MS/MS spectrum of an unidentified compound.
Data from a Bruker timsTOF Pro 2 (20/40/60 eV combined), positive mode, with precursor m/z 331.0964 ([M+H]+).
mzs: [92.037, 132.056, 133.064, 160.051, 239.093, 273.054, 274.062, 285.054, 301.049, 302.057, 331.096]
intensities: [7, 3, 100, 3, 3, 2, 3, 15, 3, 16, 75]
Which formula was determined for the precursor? C16H16ClN4O2+
Determine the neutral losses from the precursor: C2H6O (ethanol) to 285.054
Proposed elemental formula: C16H15ClN4O2
In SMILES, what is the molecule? CCOc1c(Cl)cccc1NC(=O)c1cnc2[nH]c(C)nc2c1
